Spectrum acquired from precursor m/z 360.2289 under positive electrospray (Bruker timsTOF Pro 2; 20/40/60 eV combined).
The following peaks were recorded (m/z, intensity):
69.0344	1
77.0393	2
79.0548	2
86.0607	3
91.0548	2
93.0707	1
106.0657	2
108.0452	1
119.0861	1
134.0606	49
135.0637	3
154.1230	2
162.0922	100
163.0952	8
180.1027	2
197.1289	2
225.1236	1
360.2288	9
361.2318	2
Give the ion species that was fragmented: [M+H]+. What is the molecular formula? C20H29N3O3. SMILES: n1(C)ccc(C(=O)N2CCC(C3CCC(C(N)=O)O3)CC2)c1C1CCC1.
